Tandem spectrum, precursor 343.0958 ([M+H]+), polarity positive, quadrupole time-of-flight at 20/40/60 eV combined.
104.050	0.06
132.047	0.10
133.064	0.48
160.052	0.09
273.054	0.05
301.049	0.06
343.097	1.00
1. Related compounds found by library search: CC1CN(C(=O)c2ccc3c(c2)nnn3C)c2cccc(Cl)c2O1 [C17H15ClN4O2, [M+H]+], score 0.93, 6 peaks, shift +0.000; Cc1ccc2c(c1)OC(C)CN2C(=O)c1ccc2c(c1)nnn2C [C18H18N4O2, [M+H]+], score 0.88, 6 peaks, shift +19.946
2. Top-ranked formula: C17H15ClN4O2
3. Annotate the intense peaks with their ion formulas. 301.049 C14H10ClN4O2+, 273.054 C13H10ClN4O+, 133.064 C9H9O+, 132.047 C8H6NO+, 104.050 C7H6N+
4. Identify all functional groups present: amide; benzene ring; aryl chloride
5. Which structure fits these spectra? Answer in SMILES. CC1CN(C(=O)c2ccc3c(c2)nnn3C)c2cc(Cl)ccc2O1
